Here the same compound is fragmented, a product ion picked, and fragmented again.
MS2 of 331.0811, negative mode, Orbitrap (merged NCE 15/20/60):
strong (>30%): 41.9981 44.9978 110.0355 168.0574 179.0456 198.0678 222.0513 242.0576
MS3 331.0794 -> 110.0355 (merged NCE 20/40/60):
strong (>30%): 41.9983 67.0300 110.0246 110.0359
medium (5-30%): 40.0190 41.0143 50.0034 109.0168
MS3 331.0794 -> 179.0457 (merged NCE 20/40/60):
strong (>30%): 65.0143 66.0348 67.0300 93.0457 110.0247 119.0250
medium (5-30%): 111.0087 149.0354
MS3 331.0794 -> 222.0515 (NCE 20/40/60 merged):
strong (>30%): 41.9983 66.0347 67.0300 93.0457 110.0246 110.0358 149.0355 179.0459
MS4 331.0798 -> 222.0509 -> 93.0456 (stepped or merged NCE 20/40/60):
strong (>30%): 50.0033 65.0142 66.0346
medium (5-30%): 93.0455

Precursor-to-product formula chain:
C10H12FN6O6- -(C6H8FN3O5)-> C4H4N3O-
C10H12FN6O6- -(CH4FN3O2)-> C9H8N3O4-
{"adduct": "[M+HCOO]-", "formula": "C9H11FN6O4", "name": "Azvudine", "smiles": "[N-]=[N+]=NC1(CO)OC(n2ccc(N)nc2=O)C(F)C1O"}
